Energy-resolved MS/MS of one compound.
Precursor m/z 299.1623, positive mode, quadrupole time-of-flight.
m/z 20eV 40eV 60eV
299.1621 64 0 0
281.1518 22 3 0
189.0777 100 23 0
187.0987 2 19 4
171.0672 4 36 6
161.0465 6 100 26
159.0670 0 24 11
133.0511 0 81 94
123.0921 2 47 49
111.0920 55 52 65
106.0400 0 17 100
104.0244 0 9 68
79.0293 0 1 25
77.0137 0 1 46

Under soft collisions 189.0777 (C9H9N4O+) leads; under hard collisions 106.0400 (C5H4N3+) leads.
ADDUCT: [M+H]+
FORMULA: C15H18N6O
SMILES: Cc1nn(C)c(C)c1C1OCCC1Nc1cnc(C#N)cn1
